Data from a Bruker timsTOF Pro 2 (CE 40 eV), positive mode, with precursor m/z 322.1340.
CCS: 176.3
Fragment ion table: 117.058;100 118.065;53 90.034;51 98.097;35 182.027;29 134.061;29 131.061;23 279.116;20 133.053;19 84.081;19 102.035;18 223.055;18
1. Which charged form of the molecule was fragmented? [M+H]+
2. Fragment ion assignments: 182.027 C8H8NO2S+, 98.097 C6H12N+, 84.081 C5H10N+
3. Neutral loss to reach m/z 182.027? C6H12N4
4. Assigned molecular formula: C14H19N5O2S
5. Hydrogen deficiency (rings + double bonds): 8
6. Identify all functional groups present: sulfonamide; benzene ring
7. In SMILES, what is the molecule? Cn1nnnc1-c1cccc(S(=O)(=O)N(CC)CC(=C)C)c1
8. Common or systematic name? N-ethyl-3-(1-methyl-1H-1,2,3,4-tetrazol-5-yl)-N-(2-methylprop-2-en-1-yl)benzene-1-sulfonamide
